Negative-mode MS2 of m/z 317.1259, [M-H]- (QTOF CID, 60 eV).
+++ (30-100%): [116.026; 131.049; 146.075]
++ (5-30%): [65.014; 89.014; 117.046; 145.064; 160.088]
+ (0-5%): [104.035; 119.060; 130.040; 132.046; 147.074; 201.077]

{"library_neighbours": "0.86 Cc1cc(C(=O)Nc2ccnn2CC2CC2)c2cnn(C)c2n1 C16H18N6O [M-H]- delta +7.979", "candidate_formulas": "C15H18N4O4 (+1.2 ppm), C8H15F5N8 (-2.5 ppm), C14H23ClN2O4 (-4.6 ppm), C8H23FN6O2S2 (+7.5 ppm); 44 CHNOPSFCl formulas within 10 ppm", "formula": "C15H18N4O4", "groups": "carboxylic acid, amide, pyridine, morpholine, pyrazole", "smiles": "Cc1cc(C(=O)N2CCOCC2CC(=O)O)c2cnn(C)c2n1"}
